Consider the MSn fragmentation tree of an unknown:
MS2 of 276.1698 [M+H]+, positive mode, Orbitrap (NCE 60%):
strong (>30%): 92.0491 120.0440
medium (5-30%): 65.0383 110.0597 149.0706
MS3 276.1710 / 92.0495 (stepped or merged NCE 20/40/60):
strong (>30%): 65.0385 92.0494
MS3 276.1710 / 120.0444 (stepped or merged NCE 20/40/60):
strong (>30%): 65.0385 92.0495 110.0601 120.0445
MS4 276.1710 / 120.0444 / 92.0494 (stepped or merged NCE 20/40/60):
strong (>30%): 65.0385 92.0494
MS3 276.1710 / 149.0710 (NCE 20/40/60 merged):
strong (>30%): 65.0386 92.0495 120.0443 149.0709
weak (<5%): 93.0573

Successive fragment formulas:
C15H22N3O2+, minus C9H16N2O2 gives C6H6N+
C15H22N3O2+, minus C8H16N2O gives C7H6NO+, minus CO gives C6H6N+
C15H22N3O2+, minus C7H13NO gives C8H9N2O+
Formula	C15H21N3O2
Smiles	Cc1ncccc1C(=O)NCC(=O)NC1CCCCC1
